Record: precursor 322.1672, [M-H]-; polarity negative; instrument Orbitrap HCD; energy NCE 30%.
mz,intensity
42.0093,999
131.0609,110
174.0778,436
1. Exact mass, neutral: 323.1746
2. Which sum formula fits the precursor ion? C18H20N5O-
3. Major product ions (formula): 174.0778 C8H8N5-
4. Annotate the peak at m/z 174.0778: C8H8N5-
5. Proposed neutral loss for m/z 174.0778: C10H12O
6. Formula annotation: C18H21N5O
7. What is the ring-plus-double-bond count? 11
8. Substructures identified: alcohol; benzene ring
9. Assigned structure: Cc1ccc(-n2nnnc2NCC(O)c2cc(C)cc(C)c2)cc1
